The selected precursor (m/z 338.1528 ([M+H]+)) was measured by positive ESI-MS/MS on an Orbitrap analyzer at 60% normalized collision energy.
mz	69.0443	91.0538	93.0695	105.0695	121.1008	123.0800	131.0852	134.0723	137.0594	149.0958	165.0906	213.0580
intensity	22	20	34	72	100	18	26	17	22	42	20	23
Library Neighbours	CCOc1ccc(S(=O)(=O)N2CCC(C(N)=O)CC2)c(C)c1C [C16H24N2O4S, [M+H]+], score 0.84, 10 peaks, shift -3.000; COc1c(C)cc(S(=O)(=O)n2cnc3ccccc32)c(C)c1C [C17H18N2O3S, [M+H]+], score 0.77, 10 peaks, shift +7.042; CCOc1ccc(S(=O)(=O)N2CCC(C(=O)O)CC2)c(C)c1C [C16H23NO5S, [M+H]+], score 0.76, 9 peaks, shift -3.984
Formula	C16H23N3O3S
Fragments	149.0958 C10H13O+, 131.0852 C10H11+, 121.1008 C9H13+, 105.0695 C8H9+, 93.0695 C7H9+
Smiles	CCOc1ccc(S(=O)(=O)NCCCn2ccnc2)c(C)c1C
